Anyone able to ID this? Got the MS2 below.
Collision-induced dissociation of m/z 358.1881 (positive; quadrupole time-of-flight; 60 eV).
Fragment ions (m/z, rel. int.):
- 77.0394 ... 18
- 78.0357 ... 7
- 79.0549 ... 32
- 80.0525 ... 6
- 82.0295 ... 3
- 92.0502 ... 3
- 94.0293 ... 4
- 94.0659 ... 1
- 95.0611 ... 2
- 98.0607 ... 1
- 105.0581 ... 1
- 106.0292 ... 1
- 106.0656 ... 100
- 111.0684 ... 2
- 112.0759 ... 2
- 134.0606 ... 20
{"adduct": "[M+H]+", "neutral_mass": "357.1801", "precursor_ion": "C18H24N5O3+", "fragments": "134.0606 C8H8NO+, 106.0656 C7H8N+, 77.0394 C6H5+", "formula": "C18H23N5O3", "rdbe": "10", "groups": "amide, tertiary amine, morpholine", "name": "4-[1-(1-cyclopropyl-1H-pyrrole-2-carbonyl)azetidin-3-yl]-3-(3-methyl-1,2,4-oxadiazol-5-yl)morpholine", "smiles": "Cc1noc(C2COCCN2C2CN(C(=O)c3cccn3C3CC3)C2)n1"}
